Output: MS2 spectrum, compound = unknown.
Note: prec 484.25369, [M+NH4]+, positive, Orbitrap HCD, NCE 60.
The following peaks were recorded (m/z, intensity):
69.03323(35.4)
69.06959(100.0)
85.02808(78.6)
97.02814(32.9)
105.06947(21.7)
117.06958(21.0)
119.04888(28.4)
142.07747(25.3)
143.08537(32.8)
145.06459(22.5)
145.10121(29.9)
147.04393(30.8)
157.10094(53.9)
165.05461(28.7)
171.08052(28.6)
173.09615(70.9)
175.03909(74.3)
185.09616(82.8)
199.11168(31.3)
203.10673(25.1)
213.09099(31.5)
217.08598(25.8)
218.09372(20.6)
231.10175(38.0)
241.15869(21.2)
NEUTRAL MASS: 466.2203
PRECURSOR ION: C24H38NO9+
FRAGMENTS: 185.09616 C13H13O+, 85.02808 C4H5O2+, 69.06959 C5H9+
DIAGNOSTIC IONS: 69.06959 = prenyl cation
FORMULA: C24H34O9
RDBE: 8
CLASS: Organic oxygen compounds > Organooxygen compounds > Carbohydrates and carbohydrate conjugates
GROUPS: carboxylic acid, alcohol, glycoside, benzene ring, prenyl
SMILES: CC(C)=CCc1cc(OC2OC(CO)C(O)C(O)C2O)cc(CC=C(C)C)c1C(O)C(=O)O
